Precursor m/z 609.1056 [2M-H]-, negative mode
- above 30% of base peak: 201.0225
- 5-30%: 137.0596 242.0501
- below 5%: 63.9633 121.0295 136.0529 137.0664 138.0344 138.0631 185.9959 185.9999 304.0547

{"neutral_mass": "305.0569", "formula": "C11H15NO7S", "smiles": "COc1ccc(S(=O)(=O)NC(CO)C(=O)O)cc1OC", "name": "2-(3,4-dimethoxybenzenesulfonamido)-3-hydroxypropanoic acid", "instrument": "Bruker timsTOF Pro 2", "collision_energy": "60 eV", "ccs": "221.1"}
